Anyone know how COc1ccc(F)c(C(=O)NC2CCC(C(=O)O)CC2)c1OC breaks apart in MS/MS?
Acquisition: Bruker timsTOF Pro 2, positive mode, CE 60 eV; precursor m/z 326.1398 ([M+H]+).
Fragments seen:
79.054 6 C6H7+
81.070 8 C6H9+
95.029 5 C6H4F+
110.017 8 C6H3FO+
122.017 5 C7H3FO+
137.004 7 C7H2FO2+
138.012 17 C7H3FO2+
139.019 100 C7H4FO2+
140.027 94 C7H5FO2+
167.014 6 C8H4FO3+
168.023 30
183.046 21 C9H8FO3+
CCS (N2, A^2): 174.3
